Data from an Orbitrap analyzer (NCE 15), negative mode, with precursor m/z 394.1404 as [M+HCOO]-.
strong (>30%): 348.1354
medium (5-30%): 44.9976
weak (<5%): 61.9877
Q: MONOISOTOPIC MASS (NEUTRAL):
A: 349.1426
Q: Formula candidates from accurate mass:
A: C20H19N3O3 (-1.3 ppm), C15H22F3N3OS (-3.9 ppm), C14H25Cl2N5O (-4.1 ppm); 30 CHNOPSFCl formulas within 5 ppm
Q: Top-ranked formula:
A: C20H19N3O3
Q: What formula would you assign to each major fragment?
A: 348.1354 C20H18N3O3-, 44.9976 CHO2-
Q: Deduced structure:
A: c1cc2c(cc1C1NC(C(=O)NC)Cc3c1[nH]c1ccccc31)OCO2
